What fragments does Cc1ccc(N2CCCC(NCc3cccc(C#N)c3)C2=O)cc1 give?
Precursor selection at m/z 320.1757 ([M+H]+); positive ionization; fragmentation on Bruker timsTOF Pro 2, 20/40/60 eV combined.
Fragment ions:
**Tall (>30%)** 160.113 [C11H14N+], 116.050 [C8H6N+], 185.108 [C12H13N2+]
**Medium (5-30%)** 320.176 [C20H22N3O+], 89.040 [C7H5+], 302.166 [C20H20N3+], 118.066 [C8H8N+], 91.055 [C7H7+]
